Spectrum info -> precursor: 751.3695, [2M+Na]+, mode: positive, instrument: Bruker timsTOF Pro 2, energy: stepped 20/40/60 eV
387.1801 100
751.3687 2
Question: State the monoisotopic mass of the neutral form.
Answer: 364.1899
Question: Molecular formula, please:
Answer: C21H24N4O2
Question: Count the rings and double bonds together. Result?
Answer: 12
